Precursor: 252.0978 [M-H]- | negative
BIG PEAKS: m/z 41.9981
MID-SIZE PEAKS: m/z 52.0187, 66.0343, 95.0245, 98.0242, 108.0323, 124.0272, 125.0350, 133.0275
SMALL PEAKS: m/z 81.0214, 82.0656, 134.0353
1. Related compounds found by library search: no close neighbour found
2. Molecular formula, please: C11H15N3O4
3. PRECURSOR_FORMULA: C11H14N3O4-
4. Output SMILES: CC(C)CC(NC(=O)c1ccc(=O)[nH]n1)C(=O)O
5. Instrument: Orbitrap ID-X
6. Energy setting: NCE 60
